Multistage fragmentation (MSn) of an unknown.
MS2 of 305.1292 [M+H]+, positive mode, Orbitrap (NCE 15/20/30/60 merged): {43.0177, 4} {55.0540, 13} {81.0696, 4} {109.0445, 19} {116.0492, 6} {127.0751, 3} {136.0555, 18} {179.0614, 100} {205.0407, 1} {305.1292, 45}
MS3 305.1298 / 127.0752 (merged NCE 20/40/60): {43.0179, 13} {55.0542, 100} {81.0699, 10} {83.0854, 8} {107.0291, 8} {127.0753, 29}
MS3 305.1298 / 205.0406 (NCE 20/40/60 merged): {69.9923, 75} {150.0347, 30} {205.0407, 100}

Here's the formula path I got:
C16H18FN2O3+, minus C9H7FN2O gives C7H11O2+
C16H18FN2O3+, minus C6H12O gives C10H6FN2O2+
1. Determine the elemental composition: C16H17FN2O3
2. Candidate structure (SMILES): c1(F)ccccc1-c1coc(NC(=O)C2CCOC(C)C2)n1
